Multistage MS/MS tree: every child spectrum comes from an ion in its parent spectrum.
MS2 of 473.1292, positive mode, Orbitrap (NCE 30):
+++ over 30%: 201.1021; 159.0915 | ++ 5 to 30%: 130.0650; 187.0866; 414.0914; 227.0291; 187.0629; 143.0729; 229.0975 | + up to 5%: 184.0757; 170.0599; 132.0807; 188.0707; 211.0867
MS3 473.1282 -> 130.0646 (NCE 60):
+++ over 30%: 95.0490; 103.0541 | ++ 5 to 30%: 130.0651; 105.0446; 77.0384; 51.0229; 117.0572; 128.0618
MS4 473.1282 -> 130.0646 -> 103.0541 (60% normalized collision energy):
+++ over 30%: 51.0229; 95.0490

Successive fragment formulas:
C22H19F6N2O3+ -(C13H11F6NO3)-> C9H8N+ -(CHN)-> C8H7+
- How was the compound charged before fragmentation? [M+H]+
- Neutral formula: C22H18F6N2O3
- Ontology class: Carboxylic acids and derivatives / Amino acids, peptides, and analogues
- Which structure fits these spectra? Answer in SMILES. CC(=O)NC(Cc1c[nH]c2ccccc12)C(=O)OCc1cc(C(F)(F)F)cc(C(F)(F)F)c1
